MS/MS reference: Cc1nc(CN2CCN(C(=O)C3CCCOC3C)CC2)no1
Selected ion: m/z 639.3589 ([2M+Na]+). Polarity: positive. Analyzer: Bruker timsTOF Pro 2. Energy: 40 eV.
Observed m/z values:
| m/z | rel. int. | ion |
|---|---|---|
| 99.0918 | 15 | C5H11N2+ |
| 127.0880 | 4 | C6H11N2O+ |
| 225.1598 | 69 | C12H21N2O2+ |
| 331.1752 | 100 | C15H24N4NaO3+ |
Collision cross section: 259.5
